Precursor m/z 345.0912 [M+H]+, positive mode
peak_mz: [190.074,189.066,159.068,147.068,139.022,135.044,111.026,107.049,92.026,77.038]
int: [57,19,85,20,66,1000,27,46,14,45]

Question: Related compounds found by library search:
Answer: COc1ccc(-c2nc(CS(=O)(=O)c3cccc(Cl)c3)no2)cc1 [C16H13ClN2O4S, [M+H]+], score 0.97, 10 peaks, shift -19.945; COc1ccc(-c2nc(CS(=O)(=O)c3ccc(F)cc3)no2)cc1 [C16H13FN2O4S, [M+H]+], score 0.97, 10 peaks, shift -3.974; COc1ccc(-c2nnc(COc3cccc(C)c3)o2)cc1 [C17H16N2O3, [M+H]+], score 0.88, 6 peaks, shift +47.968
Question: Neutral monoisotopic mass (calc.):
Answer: 344.0831
Question: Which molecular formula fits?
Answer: C17H16N2O4S
Question: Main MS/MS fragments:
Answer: 190.074 C10H10N2O2+, 139.022 C7H7OS+, 107.049 C7H7O+
Question: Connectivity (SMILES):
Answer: COc1ccc(-c2nc(CS(=O)(=O)c3cccc(C)c3)no2)cc1
Question: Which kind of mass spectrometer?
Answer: Bruker timsTOF Pro 2
Question: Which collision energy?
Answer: 40 eV
Question: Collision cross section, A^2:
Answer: 181.1
